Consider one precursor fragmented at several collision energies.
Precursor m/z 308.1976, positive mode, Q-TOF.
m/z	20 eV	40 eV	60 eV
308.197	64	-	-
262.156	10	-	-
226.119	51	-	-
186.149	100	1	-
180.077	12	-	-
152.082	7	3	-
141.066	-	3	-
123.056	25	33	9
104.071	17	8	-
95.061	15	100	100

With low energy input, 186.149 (C10H20NO2+) is the prominent product ion; with high energy input, 95.061 (C5H7N2+) is.
1. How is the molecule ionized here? [M+H]+
2. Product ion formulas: 226.119 C10H16N3O3+; 186.149 C10H20NO2+; 180.077 C8H10N3O2+; 123.056 C6H7N2O+; 104.071 C4H10NO2+; 95.061 C5H7N2+
3. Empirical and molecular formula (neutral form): C16H25N3O3
4. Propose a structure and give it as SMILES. N(CC(=O)OCC)(C(=O)Cc1cnn(C)c1)C1CCCCC1
